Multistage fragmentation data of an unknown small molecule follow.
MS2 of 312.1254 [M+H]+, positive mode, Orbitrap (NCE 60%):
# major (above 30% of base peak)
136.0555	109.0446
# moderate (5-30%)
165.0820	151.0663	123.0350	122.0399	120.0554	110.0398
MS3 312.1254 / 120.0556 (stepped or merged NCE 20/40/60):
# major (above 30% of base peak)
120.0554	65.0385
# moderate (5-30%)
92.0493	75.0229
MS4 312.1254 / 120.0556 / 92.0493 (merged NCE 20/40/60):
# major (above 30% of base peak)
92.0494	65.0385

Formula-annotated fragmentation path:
C16H15FN5O+, minus C10H9FN2O gives C6H6N3+, minus N2 gives C6H6N+
{"formula": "C16H14FN5O", "smiles": "CC(=NNC(=O)Cn1nc2ccccc2n1)c1ccc(F)cc1"}
